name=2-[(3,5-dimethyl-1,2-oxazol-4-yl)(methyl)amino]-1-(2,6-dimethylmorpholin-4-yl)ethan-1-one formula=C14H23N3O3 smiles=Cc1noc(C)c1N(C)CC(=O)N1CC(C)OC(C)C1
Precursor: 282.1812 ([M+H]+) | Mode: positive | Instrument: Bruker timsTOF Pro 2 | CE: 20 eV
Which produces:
98.0606 = 35%, 100.0762 = 71%, 126.0557 = 66%, 128.1077 = 24%, 139.0872 = 100%, 241.1554 = 97%, 282.1820 = 10%
